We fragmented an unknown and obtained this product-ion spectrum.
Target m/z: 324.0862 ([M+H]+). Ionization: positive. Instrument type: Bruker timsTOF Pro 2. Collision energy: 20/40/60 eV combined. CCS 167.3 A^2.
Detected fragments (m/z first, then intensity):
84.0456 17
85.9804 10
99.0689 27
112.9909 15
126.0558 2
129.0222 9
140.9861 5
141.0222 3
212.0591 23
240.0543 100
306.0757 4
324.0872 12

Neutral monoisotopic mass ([M+H]+): 324.0862 - 1.0073 = 323.0789 Da
Neutral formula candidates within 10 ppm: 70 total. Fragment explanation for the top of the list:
C10H17N3O7S +0.6 ppm, 100%
C13H14ClN5O3 +1.3 ppm, 100%
C12H14N5O4P +1.8 ppm, 100%
Fragment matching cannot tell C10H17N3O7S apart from C13H14ClN5O3; the correct formula is C13H14ClN5O3 (+1.3 ppm, RDBE 9).
Which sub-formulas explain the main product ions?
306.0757 C13H13ClN5O2+, loss of water (H2O)
240.0543 C10H11ClN3O2+, loss of C3H4N2O
212.0591 C9H11ClN3O+, loss of C4H4N2O2
140.9861 C5H2ClN2O+, loss of C8H13N3O2
112.9909 C4H2ClN2+, loss of C9H13N3O3
84.0456 C4H6NO+, loss of C9H9ClN4O2
Answer: C13H14ClN5O3, Cc1noc(C2C(C)OCCN2C(=O)c2ncncc2Cl)n1
